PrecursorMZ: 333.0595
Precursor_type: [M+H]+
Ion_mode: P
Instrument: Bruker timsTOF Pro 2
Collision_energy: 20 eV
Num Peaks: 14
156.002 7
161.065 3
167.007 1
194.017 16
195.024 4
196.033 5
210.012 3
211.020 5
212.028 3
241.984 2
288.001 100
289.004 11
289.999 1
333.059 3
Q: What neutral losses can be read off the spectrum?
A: C2H7N (dimethylamine or ethylamine) to 288.001
Q: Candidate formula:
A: C12H14ClFN4O2S
Q: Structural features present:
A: sulfonamide, benzene ring, aryl fluoride, aryl chloride
Q: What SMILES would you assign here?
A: n1(-c2cccc(Cl)c2F)cc(CCS(=O)(=O)N(C)C)nn1
Q: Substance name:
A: 2-[1-(3-chloro-2-fluorophenyl)-1H-1,2,3-triazol-4-yl]-N,N-dimethylethane-1-sulfonamide
